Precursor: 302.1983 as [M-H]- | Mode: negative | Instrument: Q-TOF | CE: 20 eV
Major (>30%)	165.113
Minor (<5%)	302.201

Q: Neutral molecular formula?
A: C16H25N5O
Q: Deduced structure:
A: CN1CCN(C(=O)NCCC2=CCCC2)CC1c1ncc[nH]1
